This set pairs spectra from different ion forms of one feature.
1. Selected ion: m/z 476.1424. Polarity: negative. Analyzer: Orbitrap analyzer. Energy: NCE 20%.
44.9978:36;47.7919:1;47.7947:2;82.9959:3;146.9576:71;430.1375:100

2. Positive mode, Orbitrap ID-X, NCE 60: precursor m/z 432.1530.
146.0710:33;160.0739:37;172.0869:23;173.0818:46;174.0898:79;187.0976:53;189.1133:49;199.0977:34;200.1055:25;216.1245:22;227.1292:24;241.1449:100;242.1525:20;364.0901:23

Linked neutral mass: 431.1442 from 476.1424 as [M+HCOO]-, 431.1457 from 432.1530 as [M+H]+
FORMULA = C20H25N5O2S2
FRAGMENTS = from the [M+H]+ precursor, 241.1449 C14H17N4+, 189.1133 C10H13N4+, 187.0976 C10H11N4+, 174.0898 C9H10N4+, 173.0818 C9H9N4+
CLASS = Organoheterocyclic compounds / Pyridines and derivatives
SMILES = O=S(=O)(c1cccs1)N1CCCC2(C1)Nc1cccnc1N=C2NC1CCCC1
NAME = (Chimeric precursor selection)
